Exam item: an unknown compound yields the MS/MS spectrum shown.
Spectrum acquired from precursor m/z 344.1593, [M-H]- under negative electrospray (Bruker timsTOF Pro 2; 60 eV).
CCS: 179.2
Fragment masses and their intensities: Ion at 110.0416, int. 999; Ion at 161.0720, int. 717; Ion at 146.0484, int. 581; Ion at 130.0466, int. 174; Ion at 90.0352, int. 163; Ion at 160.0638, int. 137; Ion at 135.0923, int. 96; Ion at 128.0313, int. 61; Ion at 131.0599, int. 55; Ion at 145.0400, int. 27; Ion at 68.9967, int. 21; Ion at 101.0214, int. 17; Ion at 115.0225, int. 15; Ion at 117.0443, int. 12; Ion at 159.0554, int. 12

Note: [M-H]- assumed; M = 344.1593 + 1.0073 = 345.1666 Da.
45 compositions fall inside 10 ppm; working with C16H22F3N3O2 (+0.5 ppm; RDBE 6).
Product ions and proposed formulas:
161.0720 C9H9N2O-, loss of C7H12F3NO
160.0638 C9H8N2O-, loss of C7H13F3NO
146.0484 C8H6N2O-, loss of C8H15F3NO
135.0923 C8H11N2-, loss of C8H10F3NO2
131.0599 C8H7N2-, loss of C8H14F3NO2
130.0466 C6H6F2N-, loss of C10H15FN2O2
128.0313 C6H4F2N-, loss of C10H17FN2O2
ID: C1CC(OC)(C(F)(F)F)CCN1C(=O)Nc1c(C)cc(C)nc1C  FORMULA: C16H22F3N3O2
Some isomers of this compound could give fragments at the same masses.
